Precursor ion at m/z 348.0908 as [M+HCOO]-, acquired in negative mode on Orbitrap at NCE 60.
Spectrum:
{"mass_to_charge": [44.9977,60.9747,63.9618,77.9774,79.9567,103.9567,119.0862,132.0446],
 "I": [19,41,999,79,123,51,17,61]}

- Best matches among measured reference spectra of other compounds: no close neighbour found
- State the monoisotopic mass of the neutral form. 303.0929
- Possible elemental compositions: C16H17NO3S (-1.0 ppm), C11H24Cl2NO2P (+1.4 ppm), C13H15F2NO5 (+2.5 ppm), C11H17F4NO2S (+3.2 ppm); 24 CHNOPSFCl formulas within 5 ppm
- Identify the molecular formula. C16H17NO3S
- What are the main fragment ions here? 103.9567 C2O3S-; 79.9567 O3S-; 77.9774 CH2O2S-; 63.9618 O2S-; 60.9747 CHOS-
- Functional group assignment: amide; sulfone; benzene ring
- Please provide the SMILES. Cc1ccc(CS(=O)(=O)CC(=O)Nc2ccccc2)cc1
- Name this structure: 2-[(4-methylbenzyl)sulfonyl]-N-phenylacetamide
